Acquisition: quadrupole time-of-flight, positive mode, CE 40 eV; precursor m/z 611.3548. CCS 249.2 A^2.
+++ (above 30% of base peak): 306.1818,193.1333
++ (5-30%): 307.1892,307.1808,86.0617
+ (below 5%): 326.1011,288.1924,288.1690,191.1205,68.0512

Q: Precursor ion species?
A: [2M+H]+
Q: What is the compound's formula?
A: C16H23N3O3
Q: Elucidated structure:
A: COc1cccc(N2CCN(C(=O)C3CC(O)CN3)CC2)c1
Q: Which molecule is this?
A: 5-[4-(3-methoxyphenyl)piperazine-1-carbonyl]pyrrolidin-3-ol
